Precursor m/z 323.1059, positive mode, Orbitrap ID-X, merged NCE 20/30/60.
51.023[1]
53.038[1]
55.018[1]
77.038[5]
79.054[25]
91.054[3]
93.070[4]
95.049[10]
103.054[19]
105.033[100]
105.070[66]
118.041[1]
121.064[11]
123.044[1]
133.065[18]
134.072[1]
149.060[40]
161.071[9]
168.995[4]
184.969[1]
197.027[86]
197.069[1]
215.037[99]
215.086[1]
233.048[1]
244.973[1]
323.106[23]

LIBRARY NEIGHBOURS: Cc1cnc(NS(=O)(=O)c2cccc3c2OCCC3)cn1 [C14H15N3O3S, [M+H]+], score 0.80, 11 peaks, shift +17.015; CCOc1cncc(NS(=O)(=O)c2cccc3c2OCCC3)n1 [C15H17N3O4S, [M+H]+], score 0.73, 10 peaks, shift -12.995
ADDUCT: [M+H]+
FORMULA: C15H18N2O4S
SMILES: CC(C)c1cc(NS(=O)(=O)c2cccc3c2OCCC3)no1
NAME: N-[5-(propan-2-yl)-1,2-oxazol-3-yl]-3,4-dihydro-2H-1-benzopyran-8-sulfonamide
